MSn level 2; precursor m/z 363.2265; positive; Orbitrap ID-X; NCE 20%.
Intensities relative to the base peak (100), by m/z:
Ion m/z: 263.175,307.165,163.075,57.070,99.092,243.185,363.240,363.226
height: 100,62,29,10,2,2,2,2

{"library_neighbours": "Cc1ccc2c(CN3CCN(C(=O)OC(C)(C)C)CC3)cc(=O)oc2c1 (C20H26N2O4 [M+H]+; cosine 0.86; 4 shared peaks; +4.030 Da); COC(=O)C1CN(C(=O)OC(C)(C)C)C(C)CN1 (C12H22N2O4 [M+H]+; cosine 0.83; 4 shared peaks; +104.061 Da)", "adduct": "[M+H]+", "formula": "C20H30N2O4", "fragments": "307.165 C16H23N2O4+, 263.175 C15H23N2O2+, 163.075 C10H11O2+", "groups": "ester, methoxy, tertiary amine, carbamate, benzene ring, piperazine", "smiles": "COC(=O)Cc1ccc(CN2CCN(C(=O)OC(C)(C)C)C(C)C2)cc1"}
